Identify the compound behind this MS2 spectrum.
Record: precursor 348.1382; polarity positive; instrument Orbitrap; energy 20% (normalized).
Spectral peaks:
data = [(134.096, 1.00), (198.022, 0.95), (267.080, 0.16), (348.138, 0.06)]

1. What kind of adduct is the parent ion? [M+H]+
2. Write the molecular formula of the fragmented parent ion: C17H22N3O3S+
3. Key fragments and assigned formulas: 267.080 C12H15N2O3S+; 198.022 C8H8NO3S+; 134.096 C9H12N+
4. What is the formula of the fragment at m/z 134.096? C9H12N+
5. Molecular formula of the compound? C17H21N3O3S
6. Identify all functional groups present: amide; sulfonamide; benzene ring; pyrrolidine
7. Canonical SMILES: C(=O)(c1cccc(S(N)(=O)=O)c1C)N1CCCC1c1cccn1C
